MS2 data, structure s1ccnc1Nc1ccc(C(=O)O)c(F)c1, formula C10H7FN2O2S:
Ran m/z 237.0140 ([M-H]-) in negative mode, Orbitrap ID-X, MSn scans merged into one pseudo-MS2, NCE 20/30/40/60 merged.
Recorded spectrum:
135.0360 100
193.0235 58 C9H6FN2S-
237.0130 36 C10H6FN2O2S-
41.0143 23
115.0300 16
179.0257 16
65.0143 10
173.0174 9 C9H5N2S-
